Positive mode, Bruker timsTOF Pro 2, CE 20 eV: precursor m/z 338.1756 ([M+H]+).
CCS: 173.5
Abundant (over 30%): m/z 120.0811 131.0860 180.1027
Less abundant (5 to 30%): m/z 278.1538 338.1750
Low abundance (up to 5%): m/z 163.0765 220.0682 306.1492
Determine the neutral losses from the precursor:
CH4O (methanol) to 306.1492
Provide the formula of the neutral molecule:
C21H23NO3
Assigned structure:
COC(=O)C(Cc1ccccc1)NC(=O)C1CCCc2ccccc21
